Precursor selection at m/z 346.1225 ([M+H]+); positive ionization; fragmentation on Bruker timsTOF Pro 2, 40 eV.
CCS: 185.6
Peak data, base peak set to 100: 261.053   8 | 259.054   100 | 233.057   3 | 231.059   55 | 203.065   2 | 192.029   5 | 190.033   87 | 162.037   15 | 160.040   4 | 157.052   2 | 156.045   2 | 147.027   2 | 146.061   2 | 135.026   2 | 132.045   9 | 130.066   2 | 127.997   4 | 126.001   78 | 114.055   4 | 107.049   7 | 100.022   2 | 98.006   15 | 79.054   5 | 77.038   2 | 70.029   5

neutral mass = 345.1147
precursor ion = C17H20N3O3S+
fragments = 259.054 C13H11N2O2S+; 231.059 C12H11N2OS+; 132.045 C8H6NO+; 126.001 C5H4NOS+; 98.006 C4H4NS+
neutral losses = C4H9NO (morpholine) to 259.054
formula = C17H19N3O3S
rdbe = 10
groups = amide, benzene ring, morpholine, thiazole
smiles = Cc1ncc(C(=O)Nc2ccc(C)c(C(=O)N3CCOCC3)c2)s1
